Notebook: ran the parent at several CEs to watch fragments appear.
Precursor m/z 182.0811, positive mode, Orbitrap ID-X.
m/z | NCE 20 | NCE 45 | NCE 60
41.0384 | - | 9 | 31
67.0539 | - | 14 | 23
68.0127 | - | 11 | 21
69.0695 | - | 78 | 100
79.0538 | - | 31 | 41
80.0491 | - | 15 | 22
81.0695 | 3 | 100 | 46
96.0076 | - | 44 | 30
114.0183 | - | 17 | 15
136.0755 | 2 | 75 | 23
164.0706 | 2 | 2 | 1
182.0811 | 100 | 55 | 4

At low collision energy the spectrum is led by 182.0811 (C9H12NO3+); at high energy, 69.0695 (C5H9+) takes over.
adduct: [M+H]+
fragments: 136.0755 C8H10NO+; 114.0183 C4H4NO3+; 96.0076 C4H2NO2+; 80.0491 C5H6N+; 69.0695 C5H9+; 68.0127 C3H2NO+; 67.0539 C5H7+; 41.0384 C3H5+
formula: C9H11NO3
smiles: C1CCCC1c1nc(C(=O)O)co1
